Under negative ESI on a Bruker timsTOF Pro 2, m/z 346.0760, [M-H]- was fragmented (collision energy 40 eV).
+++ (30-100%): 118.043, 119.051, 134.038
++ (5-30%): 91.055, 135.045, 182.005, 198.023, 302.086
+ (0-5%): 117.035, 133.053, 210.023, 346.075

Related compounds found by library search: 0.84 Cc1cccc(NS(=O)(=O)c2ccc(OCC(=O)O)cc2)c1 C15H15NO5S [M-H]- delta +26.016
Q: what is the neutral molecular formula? C17H17NO5S
Assign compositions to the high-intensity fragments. 302.086 C16H16NO3S-; 198.023 C8H8NO3S-; 182.005 C8H6O3S-; 135.045 C8H7O2-; 134.038 C8H6O2-; 119.051 C8H7O-; 118.043 C8H6O-; 91.055 C7H7-
Identify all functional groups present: carboxylic acid, sulfonamide, benzene ring
Can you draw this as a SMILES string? O=C(O)c1cccc(CCNS(=O)(=O)c2ccc3c(c2)CCO3)c1
